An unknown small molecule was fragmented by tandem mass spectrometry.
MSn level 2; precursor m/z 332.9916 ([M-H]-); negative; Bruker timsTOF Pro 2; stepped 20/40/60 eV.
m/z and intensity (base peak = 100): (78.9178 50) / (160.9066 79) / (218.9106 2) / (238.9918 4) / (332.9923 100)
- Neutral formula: C11H15BrN2O3S
- Suggested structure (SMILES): CONC(=O)C(c1cc(Br)cs1)N1CCOCC1
